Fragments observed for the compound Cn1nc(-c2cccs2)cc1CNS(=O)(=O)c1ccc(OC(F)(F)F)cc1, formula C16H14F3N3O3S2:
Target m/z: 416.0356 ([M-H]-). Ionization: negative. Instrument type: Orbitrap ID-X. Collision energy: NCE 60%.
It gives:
  84.990  100
  107.991  47
  54.034  27
  64.970  25
  224.983  23
  163.033  5
  56.980  5
  63.962  4
